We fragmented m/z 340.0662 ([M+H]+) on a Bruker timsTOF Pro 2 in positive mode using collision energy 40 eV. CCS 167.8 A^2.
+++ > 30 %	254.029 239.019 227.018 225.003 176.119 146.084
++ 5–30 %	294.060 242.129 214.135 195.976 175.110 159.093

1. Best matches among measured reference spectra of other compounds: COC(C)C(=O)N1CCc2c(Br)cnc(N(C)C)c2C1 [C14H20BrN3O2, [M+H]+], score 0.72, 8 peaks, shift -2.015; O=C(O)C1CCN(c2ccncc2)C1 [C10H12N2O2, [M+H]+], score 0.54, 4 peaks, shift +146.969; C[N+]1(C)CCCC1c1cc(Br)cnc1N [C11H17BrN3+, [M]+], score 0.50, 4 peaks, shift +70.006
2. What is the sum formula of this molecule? C14H18BrN3O2
3. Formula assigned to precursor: C14H19BrN3O2+
4. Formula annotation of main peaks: 254.029 C10H13BrN3+; 225.003 C9H10BrN2+; 176.119 C10H14N3+
5. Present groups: amide, alcohol, pyridine, aryl bromide
6. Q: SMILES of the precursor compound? C=CC(O)C(=O)N1CCc2c(Br)cnc(N(C)C)c2C1
7. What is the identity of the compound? 1-[5-bromo-8-(dimethylamino)-1,2,3,4-tetrahydro-2,7-naphthyridin-2-yl]-2-hydroxybut-3-en-1-one
